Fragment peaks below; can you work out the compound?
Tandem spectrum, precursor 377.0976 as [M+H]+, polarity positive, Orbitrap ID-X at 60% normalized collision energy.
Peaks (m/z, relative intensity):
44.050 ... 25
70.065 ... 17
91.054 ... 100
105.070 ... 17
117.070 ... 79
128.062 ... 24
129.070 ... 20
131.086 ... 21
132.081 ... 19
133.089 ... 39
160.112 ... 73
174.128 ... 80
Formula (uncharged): C17H21BrN4O. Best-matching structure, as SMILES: CN1CC(Nc2cnn(C)c(=O)c2Br)CC(c2ccccc2)C1.
